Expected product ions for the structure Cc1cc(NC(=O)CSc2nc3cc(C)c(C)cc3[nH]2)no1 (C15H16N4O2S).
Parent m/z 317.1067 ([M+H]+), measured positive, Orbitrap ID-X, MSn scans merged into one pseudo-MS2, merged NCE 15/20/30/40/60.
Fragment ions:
219.0587 100
177.0481 54
191.0637 30
317.1066 28
150.0372 26
147.0916 22
99.0552 11
92.0620 7
91.0542 6
132.0682 5
139.0502 4
